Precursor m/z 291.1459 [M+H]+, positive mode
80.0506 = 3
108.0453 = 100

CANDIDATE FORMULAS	C14H18N4O3 (+2.5 ppm), C14H26O2S2 (+4.1 ppm), C9H19ClN8O (+5.5 ppm), C8H19N8O2P (+6.1 ppm); 19 CHNOPSFCl formulas within 10 ppm
FORMULA	C14H18N4O3
PRECURSOR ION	C14H19N4O3+
FRAGMENTS	108.0453 C6H6NO+; 80.0506 C5H6N+
SMILES	o1c(C)nnc1C1CC(OC)CN1C(=O)c1cc[nH]c1C
INSTRUMENT	Bruker timsTOF Pro 2
COLLISION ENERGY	stepped 20/40/60 eV
CCS	166.1
